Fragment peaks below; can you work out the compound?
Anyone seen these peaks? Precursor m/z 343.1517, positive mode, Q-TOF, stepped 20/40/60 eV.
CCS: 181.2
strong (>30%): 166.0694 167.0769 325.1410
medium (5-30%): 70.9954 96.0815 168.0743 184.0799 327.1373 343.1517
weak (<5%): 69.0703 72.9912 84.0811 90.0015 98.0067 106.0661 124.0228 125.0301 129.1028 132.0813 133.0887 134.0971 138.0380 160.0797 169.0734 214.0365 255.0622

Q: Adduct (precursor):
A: [M+H]+
Q: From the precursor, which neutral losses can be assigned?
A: H2O (water) to 325.1410
Q: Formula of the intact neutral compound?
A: C16H26N2O2S2
Q: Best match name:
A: 2-[(2-cyclopentyl-1,3-thiazol-4-yl)methanesulfinyl]-N-(2-methylbutan-2-yl)acetamide
Q: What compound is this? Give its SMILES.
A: O=C(CS(=O)Cc1csc(C2CCCC2)n1)NC(C)(C)CC
